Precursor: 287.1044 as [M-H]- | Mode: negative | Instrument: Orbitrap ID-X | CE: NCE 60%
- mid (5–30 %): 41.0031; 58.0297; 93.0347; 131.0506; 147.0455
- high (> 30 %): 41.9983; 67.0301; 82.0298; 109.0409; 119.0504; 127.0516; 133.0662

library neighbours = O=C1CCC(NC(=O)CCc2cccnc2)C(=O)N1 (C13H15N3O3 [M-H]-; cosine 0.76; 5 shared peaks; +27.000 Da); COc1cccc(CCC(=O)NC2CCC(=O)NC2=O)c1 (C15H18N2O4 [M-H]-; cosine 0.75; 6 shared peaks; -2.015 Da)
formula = C15H16N2O4
fragments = 133.0662 C9H9O-; 119.0504 C8H7O-; 109.0409 C5H5N2O-; 82.0298 C4H4NO-; 41.9983 CNO-
diagnostic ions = 41.9983 = cyanate
smiles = O=C1CCC(NC(=O)C2COc3ccccc3C2)C(=O)N1
